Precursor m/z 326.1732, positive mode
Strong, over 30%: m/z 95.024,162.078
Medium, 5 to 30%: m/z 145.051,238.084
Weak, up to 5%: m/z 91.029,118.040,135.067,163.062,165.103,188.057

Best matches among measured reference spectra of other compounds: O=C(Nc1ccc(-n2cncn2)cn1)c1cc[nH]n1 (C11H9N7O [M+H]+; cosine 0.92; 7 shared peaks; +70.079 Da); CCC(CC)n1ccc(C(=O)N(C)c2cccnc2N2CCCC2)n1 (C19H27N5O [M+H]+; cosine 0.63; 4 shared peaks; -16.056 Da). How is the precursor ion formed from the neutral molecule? [M+H]+. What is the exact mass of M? 325.1651. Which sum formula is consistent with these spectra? C16H19N7O. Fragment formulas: 238.084 C11H8N7+, 188.057 C8H6N5O+, 162.078 C7H8N5+, 145.051 C7H5N4+, 95.024 C4H3N2O+. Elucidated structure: CCC(CC)n1nccc1C(=O)Nc1ccc(-n2cncn2)cn1. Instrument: Bruker timsTOF Pro 2. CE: 40 eV. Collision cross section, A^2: 184.0.
